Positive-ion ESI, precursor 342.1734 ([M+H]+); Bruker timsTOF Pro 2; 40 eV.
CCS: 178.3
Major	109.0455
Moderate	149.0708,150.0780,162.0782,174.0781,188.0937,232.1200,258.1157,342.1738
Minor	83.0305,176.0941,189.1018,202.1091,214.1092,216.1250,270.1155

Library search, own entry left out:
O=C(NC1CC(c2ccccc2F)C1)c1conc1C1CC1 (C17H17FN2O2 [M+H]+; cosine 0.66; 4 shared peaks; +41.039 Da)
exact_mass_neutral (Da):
341.1652
Assigned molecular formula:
C18H20FN5O
Structure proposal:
Cn1cnc2c(N(Cc3cccc(F)c3)CC3CCCO3)ncnc21
Known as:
N-[(3-fluorophenyl)methyl]-9-methyl-N-[(oxolan-2-yl)methyl]-9H-purin-6-amine
